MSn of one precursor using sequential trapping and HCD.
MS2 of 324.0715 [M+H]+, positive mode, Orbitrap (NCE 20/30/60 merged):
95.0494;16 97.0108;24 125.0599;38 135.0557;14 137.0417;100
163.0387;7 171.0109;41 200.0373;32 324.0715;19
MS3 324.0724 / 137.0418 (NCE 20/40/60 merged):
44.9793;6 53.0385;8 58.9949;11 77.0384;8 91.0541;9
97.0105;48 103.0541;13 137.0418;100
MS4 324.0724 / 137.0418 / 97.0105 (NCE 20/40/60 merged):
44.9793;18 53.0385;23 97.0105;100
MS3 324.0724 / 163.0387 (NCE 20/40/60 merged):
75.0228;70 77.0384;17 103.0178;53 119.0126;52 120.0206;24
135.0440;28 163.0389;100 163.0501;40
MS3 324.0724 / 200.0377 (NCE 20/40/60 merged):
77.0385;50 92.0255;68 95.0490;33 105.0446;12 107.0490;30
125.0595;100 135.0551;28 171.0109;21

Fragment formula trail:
C15H18NO3S2+, minus C7H9NO3S gives C8H9S+, minus C3H4 gives C5H5S+
C15H18NO3S2+, minus C7H8S gives C8H10NO3S+
Formula: C15H17NO3S2
Smiles: COc1cccc(S(=O)(=O)N2CCC(c3cccs3)C2)c1
